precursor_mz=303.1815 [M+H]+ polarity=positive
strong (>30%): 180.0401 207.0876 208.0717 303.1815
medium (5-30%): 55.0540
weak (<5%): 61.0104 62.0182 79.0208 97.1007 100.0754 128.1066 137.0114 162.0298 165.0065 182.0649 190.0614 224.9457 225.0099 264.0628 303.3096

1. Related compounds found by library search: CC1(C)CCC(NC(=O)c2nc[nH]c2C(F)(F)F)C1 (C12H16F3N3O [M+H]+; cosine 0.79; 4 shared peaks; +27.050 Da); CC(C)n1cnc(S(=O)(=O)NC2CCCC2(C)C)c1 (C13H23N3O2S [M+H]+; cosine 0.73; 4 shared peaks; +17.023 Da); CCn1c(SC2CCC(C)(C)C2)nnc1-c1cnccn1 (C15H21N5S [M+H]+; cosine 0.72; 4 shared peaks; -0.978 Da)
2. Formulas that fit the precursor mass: C16H22N4O2 (-0.2 ppm), C9H22N10S (-2.4 ppm), C11H23ClN8 (+2.7 ppm), C15H26O6 (+4.3 ppm), C9H19FN10O (+4.9 ppm); 11 CHNOPSFCl formulas within 5 ppm
3. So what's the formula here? C16H22N4O2
4. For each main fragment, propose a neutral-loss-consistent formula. 207.0876 C9H11N4O2+; 97.1007 C7H13+; 55.0540 C4H7+
5. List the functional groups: amide; imidazole
6. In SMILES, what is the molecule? CCOc1ccc2nc(C(=O)NC3CCCCCC3)cn2n1
7. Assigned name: N-cycloheptyl-6-ethoxyimidazo[1,2-b]pyridazine-2-carboxamide
8. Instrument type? Orbitrap ID-X
9. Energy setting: stepped or merged NCE 20/30/60
